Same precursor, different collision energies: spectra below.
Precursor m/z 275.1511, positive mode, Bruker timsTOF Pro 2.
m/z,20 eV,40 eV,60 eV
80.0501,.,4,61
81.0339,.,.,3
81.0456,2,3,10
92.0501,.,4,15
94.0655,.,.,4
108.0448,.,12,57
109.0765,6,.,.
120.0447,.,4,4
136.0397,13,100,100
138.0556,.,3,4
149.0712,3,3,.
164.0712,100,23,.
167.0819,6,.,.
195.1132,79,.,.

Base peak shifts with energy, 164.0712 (C9H10NO2+) first, then 136.0397 (C7H6NO2+) at the top of the ramp.
What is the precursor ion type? [M+H]+. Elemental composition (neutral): C14H18N4O2. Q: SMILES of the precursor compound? CCOc1nc(C)ccc1C(=O)N(C)Cc1c[nH]cn1.
